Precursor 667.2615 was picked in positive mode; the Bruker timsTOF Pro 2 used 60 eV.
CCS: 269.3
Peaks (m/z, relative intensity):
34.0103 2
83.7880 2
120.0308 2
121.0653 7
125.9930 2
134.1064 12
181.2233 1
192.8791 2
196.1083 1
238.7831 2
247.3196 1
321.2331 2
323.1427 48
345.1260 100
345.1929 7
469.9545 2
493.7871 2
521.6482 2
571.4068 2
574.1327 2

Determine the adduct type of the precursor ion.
[2M+Na]+
Formula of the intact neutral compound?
C16H22N2O3S
Predicted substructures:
sulfonamide, benzene ring
Molecular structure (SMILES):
Cc1conc1NS(=O)(=O)c1c(C)cc(C(C)(C)C)cc1C
